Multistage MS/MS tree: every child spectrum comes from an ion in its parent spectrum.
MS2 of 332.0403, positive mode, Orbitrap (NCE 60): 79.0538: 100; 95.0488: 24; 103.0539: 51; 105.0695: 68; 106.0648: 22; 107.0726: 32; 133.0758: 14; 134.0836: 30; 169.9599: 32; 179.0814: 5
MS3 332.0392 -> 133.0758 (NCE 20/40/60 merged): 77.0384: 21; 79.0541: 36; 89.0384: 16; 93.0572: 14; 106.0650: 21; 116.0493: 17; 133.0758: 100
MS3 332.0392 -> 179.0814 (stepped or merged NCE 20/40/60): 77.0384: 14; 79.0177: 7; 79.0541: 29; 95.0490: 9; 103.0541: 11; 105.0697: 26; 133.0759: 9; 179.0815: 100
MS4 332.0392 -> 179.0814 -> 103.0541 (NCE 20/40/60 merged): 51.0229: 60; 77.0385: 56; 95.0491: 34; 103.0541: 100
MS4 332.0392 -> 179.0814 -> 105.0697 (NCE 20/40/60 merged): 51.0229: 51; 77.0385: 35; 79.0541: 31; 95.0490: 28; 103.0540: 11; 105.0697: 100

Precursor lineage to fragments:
C15H15BrN3O+ -(C7H6BrNO)-> C8H9N2+
Name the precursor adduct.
[M+H]+
Based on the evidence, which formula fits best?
C15H14BrN3O
Structure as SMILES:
O=C(Nc1ccccc1Br)c1cc2c(nn1)CCCC2
